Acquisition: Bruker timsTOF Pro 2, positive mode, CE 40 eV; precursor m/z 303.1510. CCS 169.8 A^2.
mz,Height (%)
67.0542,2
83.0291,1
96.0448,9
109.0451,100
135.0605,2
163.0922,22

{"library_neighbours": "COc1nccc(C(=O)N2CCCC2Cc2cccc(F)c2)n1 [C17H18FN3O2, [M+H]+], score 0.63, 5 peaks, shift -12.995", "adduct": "[M+H]+", "formula": "C17H19FN2O2", "fragments": "163.0922 C11H12F+; 109.0451 C7H6F+; 96.0448 C5H6NO+", "smiles": "Cc1cc(CNC(=O)C2(c3ccccc3F)CCCC2)on1"}
